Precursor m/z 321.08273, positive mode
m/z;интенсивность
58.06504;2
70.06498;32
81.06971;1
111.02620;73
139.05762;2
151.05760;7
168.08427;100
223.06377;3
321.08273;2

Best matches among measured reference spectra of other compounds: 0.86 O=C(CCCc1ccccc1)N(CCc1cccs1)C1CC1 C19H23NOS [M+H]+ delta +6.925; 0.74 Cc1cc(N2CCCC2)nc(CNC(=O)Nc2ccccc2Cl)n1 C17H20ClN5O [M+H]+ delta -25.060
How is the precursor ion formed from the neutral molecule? [M+H]+
Calc. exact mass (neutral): 320.0750
Possible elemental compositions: C16H17ClN2OS (+1.4 ppm), C12H7F3N8 (+2.7 ppm), C13H15ClF2N2O3 (+4.8 ppm); 38 CHNOPSFCl formulas within 5 ppm
Molecular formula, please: C16H17ClN2OS
Which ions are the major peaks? 223.06377 C11H12ClN2O+, 168.08427 C9H14NS+, 151.05760 C9H11S+, 111.02620 C6H7S+, 70.06498 C4H8N+
Total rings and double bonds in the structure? 9
2D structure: C(CN(C(=O)Nc1ccccc1Cl)C1CC1)c1cccs1
Instrument: Orbitrap ID-X
Which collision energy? NCE 20
